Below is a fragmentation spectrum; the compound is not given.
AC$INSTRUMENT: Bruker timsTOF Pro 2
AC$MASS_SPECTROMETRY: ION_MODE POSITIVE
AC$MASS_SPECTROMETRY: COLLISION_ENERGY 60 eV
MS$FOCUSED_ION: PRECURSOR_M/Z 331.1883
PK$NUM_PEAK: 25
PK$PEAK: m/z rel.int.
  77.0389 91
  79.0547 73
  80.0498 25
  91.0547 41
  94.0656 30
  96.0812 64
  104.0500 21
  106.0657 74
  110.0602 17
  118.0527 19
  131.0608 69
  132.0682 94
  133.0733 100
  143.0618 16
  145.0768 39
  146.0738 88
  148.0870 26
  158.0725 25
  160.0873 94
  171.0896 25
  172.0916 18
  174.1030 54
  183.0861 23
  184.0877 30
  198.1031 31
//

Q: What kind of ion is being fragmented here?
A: [M+H]+
Q: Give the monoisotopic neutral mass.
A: 330.1804
Q: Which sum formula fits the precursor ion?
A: C16H23N6O2+
Q: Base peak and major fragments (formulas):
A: 106.0657 C7H8N+; 79.0547 C6H7+; 77.0389 C6H5+
Q: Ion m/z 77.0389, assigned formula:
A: C6H5+
Q: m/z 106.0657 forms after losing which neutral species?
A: C9H15N5O2
Q: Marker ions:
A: 77.0389 = phenyl
Q: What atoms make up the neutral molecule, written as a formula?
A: C16H22N6O2
Q: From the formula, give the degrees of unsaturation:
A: 9
Q: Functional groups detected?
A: amide; alcohol; aniline nitrogen; benzene ring; piperidine
Q: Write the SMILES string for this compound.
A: n1nc(N2CCCC(O)(CC(=O)NC)C2)n(-c2ccc(C)cc2)n1
